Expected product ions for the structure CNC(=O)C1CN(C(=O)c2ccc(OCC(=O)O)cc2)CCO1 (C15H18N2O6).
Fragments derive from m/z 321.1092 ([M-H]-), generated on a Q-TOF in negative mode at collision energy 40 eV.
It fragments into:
{88.0412  14% C3H6NO2- / 93.0354  22% C6H5O- / 130.0512  17% / 137.0247  34% / 143.0835  48% C6H11N2O2- / 150.0564  36% C8H8NO2- / 263.1045  100% C13H15N2O4-}
CCS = 168.6
